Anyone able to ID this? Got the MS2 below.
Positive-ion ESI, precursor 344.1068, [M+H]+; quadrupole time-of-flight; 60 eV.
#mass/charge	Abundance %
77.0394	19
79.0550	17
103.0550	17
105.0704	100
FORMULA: C17H17N3O3S
SMILES: Cc1ccccc1CN(C)C(=O)Cn1nc(-c2cccs2)oc1=O
